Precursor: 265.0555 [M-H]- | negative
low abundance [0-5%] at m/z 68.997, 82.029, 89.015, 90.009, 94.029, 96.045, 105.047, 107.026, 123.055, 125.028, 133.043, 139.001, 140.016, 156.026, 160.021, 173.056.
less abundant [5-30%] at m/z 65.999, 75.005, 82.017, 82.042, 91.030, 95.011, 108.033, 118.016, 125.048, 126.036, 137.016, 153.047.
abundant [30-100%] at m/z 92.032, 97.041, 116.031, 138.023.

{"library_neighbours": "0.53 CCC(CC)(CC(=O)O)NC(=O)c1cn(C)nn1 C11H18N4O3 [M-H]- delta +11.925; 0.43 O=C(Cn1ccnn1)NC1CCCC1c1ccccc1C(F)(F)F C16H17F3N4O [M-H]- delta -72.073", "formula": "C8H9F3N4O3", "fragments": "139.001 C4H2F3O2-, 95.011 C3H2F3-, 92.032 C3H4F2N-, 75.005 C3HF2-, 68.997 C3HO2-, 65.999 C3NO-", "groups": "carboxylic acid; amide; trifluoromethyl", "smiles": "O=C(NC(CC(=O)O)C(F)(F)F)c1cn(C)nn1", "name": "4,4,4-trifluoro-3-[(1-methyl-1H-1,2,3-triazol-4-yl)formamido]butanoic acid", "instrument": "Bruker timsTOF Pro 2", "collision_energy": "40 eV", "ccs": "153.1"}
